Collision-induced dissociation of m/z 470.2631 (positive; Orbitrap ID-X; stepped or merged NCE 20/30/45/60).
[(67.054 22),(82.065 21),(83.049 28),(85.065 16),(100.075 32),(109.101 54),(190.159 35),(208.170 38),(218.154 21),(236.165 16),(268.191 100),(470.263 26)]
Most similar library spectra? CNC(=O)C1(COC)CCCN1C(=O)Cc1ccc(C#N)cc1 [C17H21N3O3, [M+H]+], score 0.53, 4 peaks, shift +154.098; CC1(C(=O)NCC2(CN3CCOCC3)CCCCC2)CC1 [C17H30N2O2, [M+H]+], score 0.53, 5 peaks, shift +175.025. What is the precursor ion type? [M+H]+. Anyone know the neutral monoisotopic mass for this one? 469.2552. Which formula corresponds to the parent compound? C24H34F3N3O3. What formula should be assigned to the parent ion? C24H35F3N3O3+. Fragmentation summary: 268.191 C15H26NO3+; 208.170 C13H22NO+; 109.101 C8H13+. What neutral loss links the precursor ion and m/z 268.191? C9H9F3N2. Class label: Amino acids, peptides, and analogues. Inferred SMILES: COC1COCCC1NC1CCC(C(=O)N2CCc3ncc(C(F)(F)F)cc3C2)(C(C)C)C1.
